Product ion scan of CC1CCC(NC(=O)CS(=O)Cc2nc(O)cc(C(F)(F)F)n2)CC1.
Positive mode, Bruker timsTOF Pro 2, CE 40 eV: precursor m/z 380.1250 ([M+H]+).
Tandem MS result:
30-100%: [105.996 [C2H4NO2S+]	221.000 [C7H4F3N2OS+]	224.995 [C6H4F3N2O2S+]]
5-30%: [97.102 [C7H13+]	138.016	178.035	179.043 [C6H6F3N2O+]	181.004	192.039	202.090]
0-5%: [204.988 [C6H3F2N2O2S+]]
CCS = 182.3
